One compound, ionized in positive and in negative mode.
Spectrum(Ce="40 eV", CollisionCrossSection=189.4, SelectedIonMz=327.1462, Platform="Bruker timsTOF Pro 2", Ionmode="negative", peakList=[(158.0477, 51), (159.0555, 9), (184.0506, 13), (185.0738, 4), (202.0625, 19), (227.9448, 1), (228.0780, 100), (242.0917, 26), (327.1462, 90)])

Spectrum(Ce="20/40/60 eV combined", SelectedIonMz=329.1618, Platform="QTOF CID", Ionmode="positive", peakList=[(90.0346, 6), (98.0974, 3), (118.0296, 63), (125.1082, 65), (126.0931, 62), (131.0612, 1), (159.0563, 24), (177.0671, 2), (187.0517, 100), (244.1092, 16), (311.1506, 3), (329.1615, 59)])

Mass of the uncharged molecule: 328.1535 from 327.1462 as [M-H]-; 328.1545 from 329.1618 as [M+H]+.
- Formula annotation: C17H20N4O3
- Give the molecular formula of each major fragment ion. from the [M+H]+ precursor, 244.1092 C13H14N3O2+; 187.0517 C10H7N2O2+; 159.0563 C9H7N2O+; 126.0931 C7H12NO+; 125.1082 C7H13N2+
- Tentative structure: C1CCN(CC(C)NC(=O)c2ccc3c(=O)[nH]c(C)nc3c2)C1=O
